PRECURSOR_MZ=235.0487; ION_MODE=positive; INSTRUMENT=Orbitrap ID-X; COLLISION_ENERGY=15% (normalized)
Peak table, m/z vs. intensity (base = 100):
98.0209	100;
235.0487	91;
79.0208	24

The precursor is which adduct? [M+Na]+
Formula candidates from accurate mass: C9H9FN2O3 (-1.1 ppm), C10H13O3P (-3.5 ppm), C12H8N2O2 (+4.3 ppm), C11H13ClO2 (-4.4 ppm); 6 CHNOPSFCl formulas within 5 ppm
Which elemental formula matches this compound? C9H9FN2O3
Which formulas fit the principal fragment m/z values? 98.0209 C2H5NNaO2+
Give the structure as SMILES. c1(F)ccccc1NC(=O)NCC(=O)O
Proper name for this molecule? 2-{[(2-fluorophenyl)carbamoyl]amino}acetic acid
